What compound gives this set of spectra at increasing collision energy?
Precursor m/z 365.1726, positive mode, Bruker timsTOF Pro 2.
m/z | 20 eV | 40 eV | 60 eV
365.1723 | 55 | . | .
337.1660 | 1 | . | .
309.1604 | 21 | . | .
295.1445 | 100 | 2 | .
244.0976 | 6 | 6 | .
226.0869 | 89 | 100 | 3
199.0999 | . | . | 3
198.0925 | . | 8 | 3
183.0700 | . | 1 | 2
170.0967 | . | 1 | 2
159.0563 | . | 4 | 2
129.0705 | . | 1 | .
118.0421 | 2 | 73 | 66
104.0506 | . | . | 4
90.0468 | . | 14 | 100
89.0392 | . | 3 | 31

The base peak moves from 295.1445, C18H19N2O2+, at the lowest energy to 90.0468, C7H6+, at the highest.
Q: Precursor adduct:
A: [M+H]+
Q: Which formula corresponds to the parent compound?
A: C19H20N6O2
Q: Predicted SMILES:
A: [nH]1nnnc1C1CCCN1C(=O)c1cccc(COc2ccc(C)nc2)c1
